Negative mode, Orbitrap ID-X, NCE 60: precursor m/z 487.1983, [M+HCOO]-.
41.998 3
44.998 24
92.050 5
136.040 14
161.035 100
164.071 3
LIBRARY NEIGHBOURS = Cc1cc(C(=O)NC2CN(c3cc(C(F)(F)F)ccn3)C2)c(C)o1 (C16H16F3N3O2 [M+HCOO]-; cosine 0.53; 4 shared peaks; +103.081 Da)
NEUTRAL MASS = 442.2005
FORMULA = C26H26N4O3
PRECURSOR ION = C27H27N4O5-
FRAGMENTS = 92.050 C6H6N-, 44.998 CHO2-
DIAGNOSTIC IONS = 41.998 = cyanate
SMILES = CCOC(=O)c1ccccc1NC(=O)NCC(c1cccnc1)c1cn(C)c2ccccc12
NAME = ETHYL 2-({[2-(1-METHYL-1H-INDOL-3-YL)-2-(PYRIDIN-3-YL)ETHYL]CARBAMOYL}AMINO)BENZOATE
